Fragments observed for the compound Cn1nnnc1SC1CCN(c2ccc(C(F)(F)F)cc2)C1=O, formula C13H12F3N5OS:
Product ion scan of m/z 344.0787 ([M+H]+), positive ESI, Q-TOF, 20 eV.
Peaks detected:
m=172.0382;h=32 <C8H5F3N+> / m=228.0635;h=43 <C11H9F3NO+> / m=232.0408;h=999 <C10H9F3NS+> / m=234.0374;h=58 / m=260.0358;h=239 <C11H9F3NOS+> / m=262.0357;h=23 / m=287.0468;h=20 / m=301.0621;h=48 / m=344.0794;h=329 <C13H13F3N5OS+>
